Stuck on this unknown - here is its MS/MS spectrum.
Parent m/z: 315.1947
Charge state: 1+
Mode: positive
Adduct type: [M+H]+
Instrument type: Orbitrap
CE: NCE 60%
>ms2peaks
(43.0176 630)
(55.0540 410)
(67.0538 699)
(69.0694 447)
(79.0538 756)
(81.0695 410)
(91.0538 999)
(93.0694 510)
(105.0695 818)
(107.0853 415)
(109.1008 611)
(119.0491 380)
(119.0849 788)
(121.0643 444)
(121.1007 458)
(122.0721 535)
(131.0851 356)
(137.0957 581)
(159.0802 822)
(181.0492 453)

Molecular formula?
C20H26O3
Structure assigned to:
4-Oxoretinoic acid
SMILES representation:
CC(C=CC1=C(C)C(=O)CCC1(C)C)=CC=CC(C)=CC(=O)O
